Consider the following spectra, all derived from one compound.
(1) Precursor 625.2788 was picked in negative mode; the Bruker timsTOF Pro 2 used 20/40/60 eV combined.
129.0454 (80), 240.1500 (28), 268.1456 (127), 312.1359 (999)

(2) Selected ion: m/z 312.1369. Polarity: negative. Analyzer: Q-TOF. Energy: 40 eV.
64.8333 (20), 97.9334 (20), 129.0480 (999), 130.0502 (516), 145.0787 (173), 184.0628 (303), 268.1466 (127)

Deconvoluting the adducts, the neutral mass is 313.1430 from 625.2788 as [2M-H]-; 313.1442 from 312.1369 as [M-H]-.
Formula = C17H19N3O3
Fragments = from the [2M-H]- precursor, 312.1359 C17H18N3O3-, 268.1456 C16H18N3O-, 129.0454 C8H5N2-
Smiles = O=C(O)CCC1CCCN(C(=O)c2ccc3nccnc3c2)C1
Name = 3-[1-(quinoxaline-6-carbonyl)piperidin-3-yl]propanoic acid
